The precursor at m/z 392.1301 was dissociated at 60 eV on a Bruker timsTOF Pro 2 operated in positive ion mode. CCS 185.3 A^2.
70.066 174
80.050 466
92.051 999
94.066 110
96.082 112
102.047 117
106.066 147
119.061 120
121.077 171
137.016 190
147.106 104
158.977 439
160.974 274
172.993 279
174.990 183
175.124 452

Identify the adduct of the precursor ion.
[M+H]+
How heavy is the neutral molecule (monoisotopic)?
391.1218
Which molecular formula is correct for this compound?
C20H23Cl2N3O
Best-matching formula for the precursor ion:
C20H24Cl2N3O+
IHD?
10
Q: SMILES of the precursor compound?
O=C(CCc1ccc(Cl)cc1Cl)NC1CCN(Cc2ccncc2)CC1
